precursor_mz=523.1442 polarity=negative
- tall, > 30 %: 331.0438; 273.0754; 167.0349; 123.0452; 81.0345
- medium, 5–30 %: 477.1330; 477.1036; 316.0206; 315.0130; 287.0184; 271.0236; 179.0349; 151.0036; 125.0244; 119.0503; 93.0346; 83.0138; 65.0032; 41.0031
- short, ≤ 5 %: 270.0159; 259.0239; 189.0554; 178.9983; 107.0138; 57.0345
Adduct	[M+HCOO]-
Formula	C23H26O11
Precursor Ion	C24H27O13-
Fragments	273.0754 C15H13O5-, 167.0349 C8H7O4-, 123.0452 C7H7O2-
Class	Flavonoid glycosides
Np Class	Shikimates and Phenylpropanoids / Flavonoids / Chalcones
Groups	ester, ketone, phenol, alcohol, glycoside, benzene ring
Smiles	CC(=O)OCC1OC(Oc2cc(O)cc(O)c2C(=O)CCc2ccc(O)cc2)C(O)C(O)C1O
Name	1-[2-(6-O-Acetyl-beta-D-glucopyranosyloxy)-4,6-dihydroxyphenyl]-3-(4-hydroxyphenyl)-1-propanone
Reported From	Kalmia procumbens
Instrument	Orbitrap ID-X, MSn scans merged into one pseudo-MS2
Collision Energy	stepped or merged NCE 15/20/40/60
